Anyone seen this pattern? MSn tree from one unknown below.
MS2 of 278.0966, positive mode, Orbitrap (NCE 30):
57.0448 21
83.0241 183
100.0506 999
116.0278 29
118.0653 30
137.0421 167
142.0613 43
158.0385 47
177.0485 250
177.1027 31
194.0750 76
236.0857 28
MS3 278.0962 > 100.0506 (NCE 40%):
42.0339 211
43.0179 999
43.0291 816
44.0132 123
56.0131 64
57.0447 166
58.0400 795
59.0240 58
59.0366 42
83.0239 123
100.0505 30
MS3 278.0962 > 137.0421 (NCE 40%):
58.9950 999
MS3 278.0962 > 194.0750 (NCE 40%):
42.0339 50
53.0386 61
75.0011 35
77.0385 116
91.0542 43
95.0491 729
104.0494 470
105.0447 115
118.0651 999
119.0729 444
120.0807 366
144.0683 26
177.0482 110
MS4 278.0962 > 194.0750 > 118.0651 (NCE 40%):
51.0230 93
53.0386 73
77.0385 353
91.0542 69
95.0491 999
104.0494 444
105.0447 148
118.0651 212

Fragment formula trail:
C13H16N3O2S+ -(C10H10OS)-> C3H6N3O+
C13H16N3O2S+ -(C5H7N3O2)-> C8H9S+
C13H16N3O2S+ -(C4H4O2)-> C9H12N3S+ -(CH4N2S)-> C8H8N+
Precursor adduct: [M+H]+
Which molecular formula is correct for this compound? C13H15N3O2S
Report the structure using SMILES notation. CC(=O)NC1=NN(C(C)=O)C(C)(c2ccccc2)S1
